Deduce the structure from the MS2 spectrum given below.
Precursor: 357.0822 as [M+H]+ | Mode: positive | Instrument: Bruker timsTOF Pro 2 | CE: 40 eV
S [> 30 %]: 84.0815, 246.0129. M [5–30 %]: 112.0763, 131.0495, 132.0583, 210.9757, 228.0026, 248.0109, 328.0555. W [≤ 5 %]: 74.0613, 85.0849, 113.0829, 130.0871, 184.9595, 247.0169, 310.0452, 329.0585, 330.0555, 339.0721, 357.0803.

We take [M+H]+, so the intact neutral weighs 357.0822 - 1.0073 = 356.0749 Da.
Elemental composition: C15H21BrN2O3, +3.8 ppm, RDBE 6.
Diagnostic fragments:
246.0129 C9H13BrNO2+, loss of C6H9NO
210.9757 C9H8BrO+, loss of C6H14N2O2
132.0583 C9H8O+, loss of C6H14BrN2O2
112.0763 C6H10NO+, loss of C9H12BrNO2
84.0815 C5H10N+, loss of C10H12BrNO3; tetrahydropyridinium (piperidine type)
Fragment-to-structure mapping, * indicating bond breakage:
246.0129 *NCC(O)COc1ccccc1Br
210.9757 *CC(*)COc1ccccc1Br
112.0763 *C(=O)C1CCCNC1
84.0815 *C1CCCNC1
Output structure O=C(NCC(O)COc1ccccc1Br)C1CCCNC1, formula C15H21BrN2O3.
Isomeric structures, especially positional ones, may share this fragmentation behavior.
